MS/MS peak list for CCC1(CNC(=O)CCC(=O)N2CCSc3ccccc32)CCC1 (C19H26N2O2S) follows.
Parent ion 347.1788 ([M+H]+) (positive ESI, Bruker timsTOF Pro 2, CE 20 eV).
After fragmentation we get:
[
[97.1019,0.03] (C7H13+)
[100.0401,0.16] (C4H6NO2+)
[196.1341,1.00] (C11H18NO2+)
[234.0595,0.19] (C12H12NO2S+)
[347.1797,0.02] (C19H27N2O2S+)
]
Collision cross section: 190.4
